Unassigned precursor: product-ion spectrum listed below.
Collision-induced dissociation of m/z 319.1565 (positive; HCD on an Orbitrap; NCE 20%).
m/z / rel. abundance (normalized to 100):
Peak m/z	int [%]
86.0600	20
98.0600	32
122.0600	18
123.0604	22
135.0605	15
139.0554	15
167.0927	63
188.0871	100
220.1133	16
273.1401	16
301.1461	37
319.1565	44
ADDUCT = [M+H]+
NEUTRAL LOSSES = H2O (water) to 301.1461
FORMULA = C16H19FN4O2
SMILES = Cc1cc(F)ccc1C(O)Cn1cc(CN2CCCC2=O)nn1
